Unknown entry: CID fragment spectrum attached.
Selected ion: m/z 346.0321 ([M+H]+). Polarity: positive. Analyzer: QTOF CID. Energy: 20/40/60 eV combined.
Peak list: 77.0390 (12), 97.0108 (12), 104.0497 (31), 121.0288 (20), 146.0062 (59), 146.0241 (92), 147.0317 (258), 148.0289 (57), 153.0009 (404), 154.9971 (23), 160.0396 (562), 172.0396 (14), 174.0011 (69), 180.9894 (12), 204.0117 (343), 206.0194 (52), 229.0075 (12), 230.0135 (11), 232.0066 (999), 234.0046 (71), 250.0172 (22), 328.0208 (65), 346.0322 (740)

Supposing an [M+H]+ ion, M works out to 346.0321 - 1.0073 = 345.0248 Da.
formula_candidates=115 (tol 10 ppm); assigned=C15H11N3O3S2; error=+1.9 ppm; rdbe=12
Subformula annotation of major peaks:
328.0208 C15H10N3O2S2+, loss of water (H2O)
232.0066 C11H6NO3S+, loss of C4H6N2S
204.0117 C10H6NO2S+, loss of C5H6N2OS
174.0011 C9H4NOS+, loss of C6H8N2O2S
146.0062 C8H4NS+, loss of C7H8N2O3S
Substructures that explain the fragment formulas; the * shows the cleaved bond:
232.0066 *C(=O)c1csc(-c2ccc3c(c2)OCO3)n1
204.0117 *c1csc(-c2ccc3c(c2)OCO3)n1
The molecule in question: 2-(1,3-dioxaindan-5-yl)-N-(5-methyl-1,3-thiazol-2-yl)-1,3-thiazole-4-carboxamide (C15H11N3O3S2), SMILES c1sc(-c2ccc3c(c2)OCO3)nc1C(=O)Nc1ncc(C)s1.
